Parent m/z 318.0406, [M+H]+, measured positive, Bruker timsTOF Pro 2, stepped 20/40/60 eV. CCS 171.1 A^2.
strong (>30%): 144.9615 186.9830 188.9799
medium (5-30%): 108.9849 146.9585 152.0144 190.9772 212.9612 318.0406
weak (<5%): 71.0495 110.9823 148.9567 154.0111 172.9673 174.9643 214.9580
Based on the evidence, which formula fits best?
C12H13Cl2N3O3
Identify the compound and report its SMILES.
COCC(O)CNc1nc(-c2cc(Cl)cc(Cl)c2)no1
